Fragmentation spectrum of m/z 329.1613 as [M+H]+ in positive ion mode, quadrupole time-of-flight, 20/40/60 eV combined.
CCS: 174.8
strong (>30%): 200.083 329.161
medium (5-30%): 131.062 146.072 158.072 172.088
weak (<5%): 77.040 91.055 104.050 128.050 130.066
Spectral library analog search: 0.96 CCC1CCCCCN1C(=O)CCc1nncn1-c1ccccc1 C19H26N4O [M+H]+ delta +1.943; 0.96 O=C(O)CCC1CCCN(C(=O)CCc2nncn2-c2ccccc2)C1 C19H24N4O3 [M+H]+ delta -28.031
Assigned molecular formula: C17H20N4O3
Candidate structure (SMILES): O=C(O)C1CCCN(C(=O)CCc2nncn2-c2ccccc2)C1
